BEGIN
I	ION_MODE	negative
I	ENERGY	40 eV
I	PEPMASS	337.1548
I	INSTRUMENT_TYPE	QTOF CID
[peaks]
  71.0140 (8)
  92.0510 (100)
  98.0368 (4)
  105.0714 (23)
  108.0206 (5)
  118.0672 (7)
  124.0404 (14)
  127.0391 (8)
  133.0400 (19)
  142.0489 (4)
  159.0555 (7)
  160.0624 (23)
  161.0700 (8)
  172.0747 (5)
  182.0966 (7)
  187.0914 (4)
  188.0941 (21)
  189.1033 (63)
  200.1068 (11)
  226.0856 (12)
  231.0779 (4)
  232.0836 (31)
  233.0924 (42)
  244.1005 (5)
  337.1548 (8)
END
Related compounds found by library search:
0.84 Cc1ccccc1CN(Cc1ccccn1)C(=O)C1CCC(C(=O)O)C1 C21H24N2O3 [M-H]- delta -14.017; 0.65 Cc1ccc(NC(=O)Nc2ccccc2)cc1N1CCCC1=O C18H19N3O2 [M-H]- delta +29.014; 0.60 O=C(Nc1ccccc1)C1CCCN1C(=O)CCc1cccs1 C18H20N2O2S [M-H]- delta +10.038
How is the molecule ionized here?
[M-H]-
Formula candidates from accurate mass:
C15H23ClN6O (-0.3 ppm), C12H23F5N2O3 (-2.4 ppm), C20H22N2O3 (-2.9 ppm), C17H32Cl2S (+5.6 ppm), C18H27O4P (-7.7 ppm); 44 CHNOPSFCl formulas within 10 ppm
Elemental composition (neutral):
C20H22N2O3
What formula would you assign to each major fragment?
233.0924 C12H13N2O3-, 232.0836 C12H12N2O3-, 189.1033 C11H13N2O-, 105.0714 C8H9-, 92.0510 C6H6N-
double_bond_equivalents:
11
SMILES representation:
Cc1ccccc1CN(Cc1ccccn1)C(=O)C1CC(C(=O)O)C1
